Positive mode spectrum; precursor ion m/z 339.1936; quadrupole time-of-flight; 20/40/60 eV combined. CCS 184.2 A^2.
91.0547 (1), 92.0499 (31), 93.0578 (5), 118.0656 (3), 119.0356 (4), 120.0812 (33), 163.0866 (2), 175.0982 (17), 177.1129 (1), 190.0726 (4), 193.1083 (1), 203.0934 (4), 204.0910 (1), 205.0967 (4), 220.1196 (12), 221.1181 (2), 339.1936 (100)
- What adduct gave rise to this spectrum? [M+H]+
- State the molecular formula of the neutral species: C18H22N6O
- Give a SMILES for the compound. CC(C)(C)c1cc(C(=O)NC(C)Cc2cccnc2)nc2ncnn12
